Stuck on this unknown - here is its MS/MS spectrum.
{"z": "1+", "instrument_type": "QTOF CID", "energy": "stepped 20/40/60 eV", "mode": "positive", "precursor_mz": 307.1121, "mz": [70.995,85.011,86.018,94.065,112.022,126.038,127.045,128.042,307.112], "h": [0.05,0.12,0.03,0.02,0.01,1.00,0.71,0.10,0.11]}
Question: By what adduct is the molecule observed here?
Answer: [M+H]+
Question: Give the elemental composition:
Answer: C15H18N2O3S
Question: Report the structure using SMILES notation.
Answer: COCC(=O)Nc1ccc(OCc2sc(C)nc2C)cc1
